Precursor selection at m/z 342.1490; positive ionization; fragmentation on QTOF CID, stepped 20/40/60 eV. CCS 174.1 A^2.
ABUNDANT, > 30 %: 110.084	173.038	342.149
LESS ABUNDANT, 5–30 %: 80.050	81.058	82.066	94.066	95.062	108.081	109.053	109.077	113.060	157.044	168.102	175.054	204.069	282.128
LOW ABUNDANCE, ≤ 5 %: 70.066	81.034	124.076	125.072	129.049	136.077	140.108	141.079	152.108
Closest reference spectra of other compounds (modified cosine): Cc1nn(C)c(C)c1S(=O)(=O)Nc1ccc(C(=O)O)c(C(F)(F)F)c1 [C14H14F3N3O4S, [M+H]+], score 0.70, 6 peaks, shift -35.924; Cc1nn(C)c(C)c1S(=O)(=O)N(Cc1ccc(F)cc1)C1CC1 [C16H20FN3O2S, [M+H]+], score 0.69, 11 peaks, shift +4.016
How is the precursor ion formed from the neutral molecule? [M+H]+
How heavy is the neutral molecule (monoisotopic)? 341.1409
Formula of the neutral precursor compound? C15H23N3O4S
Elemental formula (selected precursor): C15H24N3O4S+
Which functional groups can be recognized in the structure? ester; methoxy; sulfonamide; pyrazole
What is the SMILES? n1c(C)c(S(=O)(=O)N(C2CC2)C2(C(=O)OC)CCC2)c(C)n1C
Identity: methyl 1-(N-cyclopropyl-1,3,5-trimethyl-1H-pyrazole-4-sulfonamido)cyclobutane-1-carboxylate
